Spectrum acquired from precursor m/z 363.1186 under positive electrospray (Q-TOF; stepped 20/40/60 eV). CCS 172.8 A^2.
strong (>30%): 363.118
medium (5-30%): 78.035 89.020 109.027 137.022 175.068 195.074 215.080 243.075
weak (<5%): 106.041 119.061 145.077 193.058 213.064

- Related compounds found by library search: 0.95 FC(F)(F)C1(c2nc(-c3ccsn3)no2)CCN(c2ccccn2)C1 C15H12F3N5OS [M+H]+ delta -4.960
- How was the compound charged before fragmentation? [M+H]+
- Which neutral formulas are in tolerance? C13H23ClN6S2 (-0.3 ppm), C17H24ClFO3S (-1.5 ppm), C16H13F3N6O (+2.8 ppm), C14H23Cl2F3N2O (-7.3 ppm); 115 CHNOPSFCl formulas within 10 ppm
- Formula: C16H13F3N6O
- Rings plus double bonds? 12
- Enter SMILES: FC(F)(F)C1(c2nc(-c3cnccn3)no2)CCN(c2ccccn2)C1
